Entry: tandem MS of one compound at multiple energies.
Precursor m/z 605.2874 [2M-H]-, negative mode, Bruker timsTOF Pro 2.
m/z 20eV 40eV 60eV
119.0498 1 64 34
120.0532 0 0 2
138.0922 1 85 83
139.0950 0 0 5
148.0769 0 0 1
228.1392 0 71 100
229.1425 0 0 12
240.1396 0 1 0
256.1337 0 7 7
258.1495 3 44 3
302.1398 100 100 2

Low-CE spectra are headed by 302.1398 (C17H20NO4-); high-CE spectra are headed by 228.1392 (C15H18NO-).
{"formula": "C17H21NO4", "name": "5-[({bicyclo[4.1.0]heptan-7-yl}formamido)methyl]-2-methoxybenzoic acid", "smiles": "COc1ccc(CNC(=O)C2C3CCCCC32)cc1C(=O)O"}
